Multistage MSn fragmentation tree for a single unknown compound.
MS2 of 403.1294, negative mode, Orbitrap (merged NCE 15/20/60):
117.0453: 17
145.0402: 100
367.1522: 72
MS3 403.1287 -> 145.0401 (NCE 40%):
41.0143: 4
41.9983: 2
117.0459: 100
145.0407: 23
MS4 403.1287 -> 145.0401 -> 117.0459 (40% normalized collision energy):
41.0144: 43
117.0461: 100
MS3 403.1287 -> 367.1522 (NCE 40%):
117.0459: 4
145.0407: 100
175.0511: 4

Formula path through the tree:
C18H20ClN6O3- -(C10H15ClN4O2)-> C8H5N2O- -(CO)-> C7H5N2-
C18H20ClN6O3- -(ClH)-> C18H19N6O3-
Which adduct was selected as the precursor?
[M+Cl]-
Best-fit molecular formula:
C18H20N6O3
Molecular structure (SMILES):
c1(C(O)C(O)C(=O)N2CCN(c3ncccn3)CC2)nc2ccccc2[nH]1
